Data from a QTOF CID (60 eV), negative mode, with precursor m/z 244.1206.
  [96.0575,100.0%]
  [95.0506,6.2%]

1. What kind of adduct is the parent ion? [M-H]-
2. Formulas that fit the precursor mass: C12H15N5O (+0.9 ppm), C9H16FN5O2 (-3.8 ppm), C11H20ClN3O (-6.6 ppm), C6H17F2N5O3 (-8.4 ppm); 8 CHNOPSFCl formulas within 10 ppm
3. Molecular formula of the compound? C12H15N5O
4. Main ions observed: 96.0575 C4H6N3-
5. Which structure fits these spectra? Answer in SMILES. Cc1nc(C)n(CCC(=O)Nc2cccnc2)n1
